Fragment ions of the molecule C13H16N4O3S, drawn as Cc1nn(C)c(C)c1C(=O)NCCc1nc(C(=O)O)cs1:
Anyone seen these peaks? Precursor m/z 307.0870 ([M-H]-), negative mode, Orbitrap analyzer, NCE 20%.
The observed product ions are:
263.0963 : 999
176.0822 : 591
127.0330 : 189
56.9799 : 123
152.0823 : 70
307.0865 : 60
86.0064 : 45
222.0699 : 41
188.0822 : 25
98.0065 : 25
229.1088 : 24
